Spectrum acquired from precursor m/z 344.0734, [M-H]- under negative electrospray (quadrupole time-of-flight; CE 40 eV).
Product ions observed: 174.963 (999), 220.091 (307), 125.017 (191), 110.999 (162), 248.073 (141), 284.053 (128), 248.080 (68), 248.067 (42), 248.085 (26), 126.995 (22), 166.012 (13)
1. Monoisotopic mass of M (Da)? 345.0802
2. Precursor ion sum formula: C15H19ClNO4S-
3. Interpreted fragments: 284.053 C13H15ClNO2S-, 174.963 C6H4ClO2S-, 110.999 C6H4Cl-
4. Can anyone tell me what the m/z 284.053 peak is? C13H15ClNO2S-
5. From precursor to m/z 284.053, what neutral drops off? C2H4O2
6. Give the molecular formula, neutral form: C15H20ClNO4S
7. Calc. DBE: 6
8. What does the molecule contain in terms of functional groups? ester, methoxy, sulfonamide, benzene ring, aryl chloride
9. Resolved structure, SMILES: COC(=O)C1(NS(=O)(=O)c2cccc(Cl)c2)CCCCCC1
